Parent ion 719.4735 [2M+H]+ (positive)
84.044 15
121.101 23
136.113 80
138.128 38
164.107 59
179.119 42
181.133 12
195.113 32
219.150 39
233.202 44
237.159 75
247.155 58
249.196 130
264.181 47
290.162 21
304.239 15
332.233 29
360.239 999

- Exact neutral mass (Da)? 359.2321
- Provide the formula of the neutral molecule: C19H29N5O2
- Product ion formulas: 360.239 C19H30N5O2+; 249.196 C15H25N2O+; 136.113 C9H14N+
- Compound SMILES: Cc1n[nH]nc1C(=O)N1CCC2(CCCC2NC(=O)CC2CC2C)CC1
- Which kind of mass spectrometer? Bruker timsTOF Pro 2
- Collision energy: stepped 20/40/60 eV
- CCS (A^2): 265.5
